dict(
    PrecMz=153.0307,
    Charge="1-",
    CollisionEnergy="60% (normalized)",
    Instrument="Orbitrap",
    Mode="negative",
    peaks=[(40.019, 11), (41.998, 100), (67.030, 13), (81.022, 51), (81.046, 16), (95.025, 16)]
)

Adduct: [M-H]-
Neutral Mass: 154.0378
Formula: C6H6N2O3
Fragments: 95.025 C4H3N2O-, 81.046 C4H5N2-, 41.998 CNO-
Smiles: O=C(O)Cn1cnccc1=O
